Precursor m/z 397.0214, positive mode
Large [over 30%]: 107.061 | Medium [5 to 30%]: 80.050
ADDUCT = [M+H]+
FORMULA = C16H17BrN2O3S
FRAGMENTS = 107.061 C6H7N2+
GROUPS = amide, aniline nitrogen, sulfonamide, benzene ring, aryl bromide
SMILES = CC(=O)Nc1ccc(NS(=O)(=O)c2cc(Br)c(C)cc2C)cc1
INSTRUMENT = Bruker timsTOF Pro 2
COLLISION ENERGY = 60 eV
CCS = 187.5
